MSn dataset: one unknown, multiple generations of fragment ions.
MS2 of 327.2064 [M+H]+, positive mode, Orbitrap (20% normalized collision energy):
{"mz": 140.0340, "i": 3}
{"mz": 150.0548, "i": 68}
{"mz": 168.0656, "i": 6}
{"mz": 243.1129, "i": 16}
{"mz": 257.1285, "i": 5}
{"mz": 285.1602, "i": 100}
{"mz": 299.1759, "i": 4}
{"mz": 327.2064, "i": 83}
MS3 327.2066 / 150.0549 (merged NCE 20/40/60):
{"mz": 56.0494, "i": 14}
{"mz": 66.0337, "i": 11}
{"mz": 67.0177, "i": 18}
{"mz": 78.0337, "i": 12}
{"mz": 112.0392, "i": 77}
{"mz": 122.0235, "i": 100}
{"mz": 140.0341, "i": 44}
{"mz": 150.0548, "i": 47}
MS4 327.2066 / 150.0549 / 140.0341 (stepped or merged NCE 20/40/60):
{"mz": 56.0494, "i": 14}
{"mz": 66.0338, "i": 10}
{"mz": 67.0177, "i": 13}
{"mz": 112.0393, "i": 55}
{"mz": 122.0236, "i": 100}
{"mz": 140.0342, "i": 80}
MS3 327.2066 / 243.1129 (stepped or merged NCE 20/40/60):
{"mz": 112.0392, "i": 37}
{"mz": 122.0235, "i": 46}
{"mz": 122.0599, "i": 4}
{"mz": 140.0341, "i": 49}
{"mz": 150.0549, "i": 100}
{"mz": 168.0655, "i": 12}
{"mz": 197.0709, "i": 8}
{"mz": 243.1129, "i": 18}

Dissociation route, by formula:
C20H27N2O2+, minus C12H19N gives C8H8NO2+
C20H27N2O2+, minus C6H12 gives C14H15N2O2+
{"formula": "C20H26N2O2", "smiles": "c1(OCC)ncccc1C(=O)Nc1c(C(C)C)cccc1C(C)C"}
